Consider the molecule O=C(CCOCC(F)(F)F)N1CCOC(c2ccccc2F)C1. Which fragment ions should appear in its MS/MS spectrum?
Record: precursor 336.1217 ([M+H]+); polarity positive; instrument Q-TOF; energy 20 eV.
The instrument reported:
336.1221:100[C15H18F4NO3+] 182.0983:93[C7H14F2NO2+] 199.0585:16[C7H10F3O3+] 164.0878:7[C7H12F2NO+] 236.1086:4[C13H15FNO2+] 155.0323:4[C5H6F3O2+]
Collision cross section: 171.4
